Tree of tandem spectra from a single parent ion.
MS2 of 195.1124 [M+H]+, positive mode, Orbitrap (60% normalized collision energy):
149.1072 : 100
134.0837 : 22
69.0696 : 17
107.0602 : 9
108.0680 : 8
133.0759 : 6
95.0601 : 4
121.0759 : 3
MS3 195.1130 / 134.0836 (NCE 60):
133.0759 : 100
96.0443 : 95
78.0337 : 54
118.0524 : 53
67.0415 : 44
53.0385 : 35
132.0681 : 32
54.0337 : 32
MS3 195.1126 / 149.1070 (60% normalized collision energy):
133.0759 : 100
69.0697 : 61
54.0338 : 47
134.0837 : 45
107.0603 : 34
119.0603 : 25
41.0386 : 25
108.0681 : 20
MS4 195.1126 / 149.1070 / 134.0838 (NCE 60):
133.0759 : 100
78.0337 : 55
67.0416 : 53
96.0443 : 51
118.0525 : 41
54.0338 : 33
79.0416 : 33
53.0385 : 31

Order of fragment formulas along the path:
C10H15N2O2+, minus C2H5O2 gives C8H10N2+
C10H15N2O2+, minus CH2O2 gives C9H13N2+, minus CH3 gives C8H10N2+
Empirical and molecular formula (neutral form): C10H14N2O2. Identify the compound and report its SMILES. CC1CCCn2c(CC(=O)O)cnc21.
